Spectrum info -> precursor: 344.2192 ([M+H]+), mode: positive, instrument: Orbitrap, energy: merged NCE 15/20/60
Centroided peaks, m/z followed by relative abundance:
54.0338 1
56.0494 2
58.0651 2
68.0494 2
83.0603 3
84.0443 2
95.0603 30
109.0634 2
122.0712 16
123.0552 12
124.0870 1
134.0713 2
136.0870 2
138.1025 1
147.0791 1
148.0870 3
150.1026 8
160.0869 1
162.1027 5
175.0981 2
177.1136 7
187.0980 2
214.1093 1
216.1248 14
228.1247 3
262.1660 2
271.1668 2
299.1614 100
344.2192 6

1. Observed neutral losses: C2H7N (dimethylamine or ethylamine) to 299.1614
2. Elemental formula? C17H25N7O
3. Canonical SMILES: CN(C)C(C(=O)N1CCCC(c2ccnc(N)n2)C1)c1cncn1C
